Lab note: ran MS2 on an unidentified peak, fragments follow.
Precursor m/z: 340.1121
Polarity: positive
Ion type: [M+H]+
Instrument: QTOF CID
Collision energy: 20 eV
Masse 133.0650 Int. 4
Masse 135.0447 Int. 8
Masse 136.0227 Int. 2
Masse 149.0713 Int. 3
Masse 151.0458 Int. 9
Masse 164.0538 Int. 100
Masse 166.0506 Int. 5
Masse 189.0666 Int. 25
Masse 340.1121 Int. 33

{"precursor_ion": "C18H18N3O2S+", "fragments": "189.0666 C10H9N2O2+; 164.0538 C9H10NS+; 151.0458 C8H9NS+", "formula": "C18H17N3O2S", "groups": "methoxy, aniline nitrogen, thioether, benzene ring", "smiles": "COc1ccc(-c2nnc(CN3CCSc4ccccc43)o2)cc1"}
